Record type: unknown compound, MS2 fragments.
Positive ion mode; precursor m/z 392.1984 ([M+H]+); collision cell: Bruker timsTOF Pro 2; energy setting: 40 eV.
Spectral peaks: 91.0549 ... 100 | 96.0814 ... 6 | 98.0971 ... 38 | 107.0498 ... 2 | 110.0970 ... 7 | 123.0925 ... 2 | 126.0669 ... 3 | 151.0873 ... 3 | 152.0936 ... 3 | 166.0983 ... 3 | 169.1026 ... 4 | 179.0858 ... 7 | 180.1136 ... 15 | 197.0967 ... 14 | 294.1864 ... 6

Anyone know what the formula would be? C23H25N3O3. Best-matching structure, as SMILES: c1ccc(Cc2ccccc2)c(OCC(=O)N2CCCCCC2c2ncon2)c1. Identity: 2-(2-benzylphenoxy)-1-[2-(1,2,4-oxadiazol-3-yl)azepan-1-yl]ethan-1-one.
